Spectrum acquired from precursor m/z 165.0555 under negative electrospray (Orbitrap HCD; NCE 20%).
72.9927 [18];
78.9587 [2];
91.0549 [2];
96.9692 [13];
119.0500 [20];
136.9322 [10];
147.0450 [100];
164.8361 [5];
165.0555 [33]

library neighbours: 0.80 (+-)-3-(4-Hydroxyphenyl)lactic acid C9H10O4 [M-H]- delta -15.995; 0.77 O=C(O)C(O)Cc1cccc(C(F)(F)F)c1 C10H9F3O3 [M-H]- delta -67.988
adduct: [M-H]-
formula: C9H10O3
fragments: 147.0450 C9H7O2-; 119.0500 C8H7O-; 72.9927 C2HO3-
groups: carboxylic acid; alcohol; benzene ring
name: DL-3-Phenyllactic acid
smiles: C(c1ccccc1)C(O)C(=O)O
reported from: Grosmannia huntii, Grosmannia crassivaginata
